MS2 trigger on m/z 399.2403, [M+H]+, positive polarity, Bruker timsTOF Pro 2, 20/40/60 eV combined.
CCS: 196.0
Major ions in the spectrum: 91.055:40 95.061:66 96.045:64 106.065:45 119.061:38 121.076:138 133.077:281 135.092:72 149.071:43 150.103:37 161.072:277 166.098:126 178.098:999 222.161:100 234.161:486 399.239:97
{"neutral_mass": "398.2318", "precursor_ion": "C22H31N4O3+", "fragments": "234.161 C13H20N3O+, 178.098 C9H12N3O+, 161.072 C9H9N2O+, 133.077 C8H9N2+, 121.076 C7H9N2+", "formula": "C22H30N4O3", "rdbe": "10", "groups": "amide, lactam, benzene ring, pyrazole", "smiles": "O(CC(=O)NCC1CC(=O)N(C(C)(C)C)C1c1cnn(C)c1)c1ccccc1C"}
